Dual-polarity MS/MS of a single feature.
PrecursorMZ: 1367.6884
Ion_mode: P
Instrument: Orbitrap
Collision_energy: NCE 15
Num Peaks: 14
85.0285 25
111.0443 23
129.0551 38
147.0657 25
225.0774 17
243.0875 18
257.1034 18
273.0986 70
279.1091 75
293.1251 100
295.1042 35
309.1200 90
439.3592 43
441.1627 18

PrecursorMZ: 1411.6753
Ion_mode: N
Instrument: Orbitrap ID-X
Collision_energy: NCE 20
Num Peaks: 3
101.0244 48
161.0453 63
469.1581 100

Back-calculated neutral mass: 1366.6811 from 1367.6884 as [M+H]+; 1366.6771 from 1411.6753 as [M+HCOO]-.
1. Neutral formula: C65H106O30
2. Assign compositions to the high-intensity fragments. from the [M+HCOO]- precursor, 161.0453 C6H9O5-; 101.0244 C4H5O3-
3. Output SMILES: CC1OC(OC2C(CO)OC(OCC3OC(OC(=O)C45CCC(C)(C)CC4C4=CCC6C7(C)CCC(OC8OCC(O)C(O)C8OC8OC(CO)C(O)C(O)C8OC8OC(C)C(O)C(O)C8O)C(C)(C)C7CCC6(C)C4(C)CC5)C(O)C(O)C3O)C(O)C2O)C(O)C(O)C1O
4. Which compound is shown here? Raddeanoside R8
